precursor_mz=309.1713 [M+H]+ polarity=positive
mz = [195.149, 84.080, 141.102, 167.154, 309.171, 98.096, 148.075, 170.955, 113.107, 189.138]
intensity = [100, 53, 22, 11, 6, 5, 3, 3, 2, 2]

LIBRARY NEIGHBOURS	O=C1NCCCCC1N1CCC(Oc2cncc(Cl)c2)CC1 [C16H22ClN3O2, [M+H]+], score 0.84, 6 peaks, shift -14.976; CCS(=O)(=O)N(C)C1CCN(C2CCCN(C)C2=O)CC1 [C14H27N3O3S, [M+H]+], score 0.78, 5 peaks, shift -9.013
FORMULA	C15H21FN4O2
PRECURSOR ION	C15H22FN4O2+
DIAGNOSTIC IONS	84.080 = tetrahydropyridinium (piperidine type)
RDBE	7
SMILES	O=C1NCCCCC1N1CCC(Oc2ncc(F)cn2)CC1
NAME	3-{4-[(5-fluoropyrimidin-2-yl)oxy]piperidin-1-yl}azepan-2-one
INSTRUMENT	Orbitrap ID-X
COLLISION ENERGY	NCE 30%
